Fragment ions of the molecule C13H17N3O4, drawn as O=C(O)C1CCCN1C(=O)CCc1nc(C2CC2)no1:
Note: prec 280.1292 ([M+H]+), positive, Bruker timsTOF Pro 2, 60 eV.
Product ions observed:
70.0659(999) = C4H8N+; 83.0609(238) = C4H7N2+; 82.0292(63) = C4H4NO+; 81.0457(55) = C4H5N2+; 80.0492(43) = C5H6N+; 114.0574(36) = C5H8NO2+; 120.0467(31) = C7H6NO+; 68.0496(28) = C4H6N+; 116.0731(26) = C5H10NO2+; 82.0533(25) = C4H6N2+; 84.0437(24); 92.0513(20) = C6H6N+
Collision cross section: 162.7
